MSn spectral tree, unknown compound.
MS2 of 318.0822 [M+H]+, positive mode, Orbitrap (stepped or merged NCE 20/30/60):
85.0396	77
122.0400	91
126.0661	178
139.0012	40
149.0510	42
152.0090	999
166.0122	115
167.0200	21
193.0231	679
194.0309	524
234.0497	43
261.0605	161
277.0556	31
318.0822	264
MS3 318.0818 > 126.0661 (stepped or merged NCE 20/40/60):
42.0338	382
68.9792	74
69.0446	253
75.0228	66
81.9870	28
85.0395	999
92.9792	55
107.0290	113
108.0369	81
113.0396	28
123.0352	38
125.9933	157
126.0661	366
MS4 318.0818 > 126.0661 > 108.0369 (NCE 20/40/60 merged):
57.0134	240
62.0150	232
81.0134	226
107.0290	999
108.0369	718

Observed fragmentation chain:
C14H13FN5OS+ -(C9H5FN2S)-> C5H8N3O+
Question: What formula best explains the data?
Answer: C14H12FN5OS
Question: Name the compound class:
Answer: Organoheterocyclic compounds > Azoles > Thiazoles
Question: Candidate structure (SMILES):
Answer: CC(=NNc1nc(-c2ccc(F)cc2)cs1)c1nonc1C
